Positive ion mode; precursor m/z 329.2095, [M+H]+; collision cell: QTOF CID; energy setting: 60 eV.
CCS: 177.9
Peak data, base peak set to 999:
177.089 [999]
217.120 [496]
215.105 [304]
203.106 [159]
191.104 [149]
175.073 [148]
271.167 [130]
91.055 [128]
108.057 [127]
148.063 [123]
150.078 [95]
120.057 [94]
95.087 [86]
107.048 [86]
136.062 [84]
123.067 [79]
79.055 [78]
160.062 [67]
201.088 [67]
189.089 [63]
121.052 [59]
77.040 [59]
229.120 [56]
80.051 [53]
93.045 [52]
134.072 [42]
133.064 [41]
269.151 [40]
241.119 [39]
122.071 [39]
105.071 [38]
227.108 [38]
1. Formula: C17H24N6O
2. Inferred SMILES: N1(c2nnc(-c3ccnn3C)n2CCOC)CC2CC=CCC2C1
